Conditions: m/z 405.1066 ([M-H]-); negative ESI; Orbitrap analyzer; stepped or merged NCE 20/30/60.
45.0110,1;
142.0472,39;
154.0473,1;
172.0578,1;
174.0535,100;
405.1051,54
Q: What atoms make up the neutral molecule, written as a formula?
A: C20H17F3N2O4
Q: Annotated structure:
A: COc1cccc2c1c(O)c(C(=O)N(C)c1ccc(C(F)(F)F)cc1)c(=O)n2C
Q: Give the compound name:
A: Tasquinimod
